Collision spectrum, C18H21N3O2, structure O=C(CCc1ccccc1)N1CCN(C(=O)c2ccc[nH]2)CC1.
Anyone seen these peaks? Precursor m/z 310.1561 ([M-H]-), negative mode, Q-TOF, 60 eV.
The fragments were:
66.035 999 C4H4N-
91.029 130 C5H3N2-
92.053 75
108.044 131 C6H6NO-
109.040 213 C5H5N2O-
119.035 78 C7H5NO-
135.055 82 C7H7N2O-
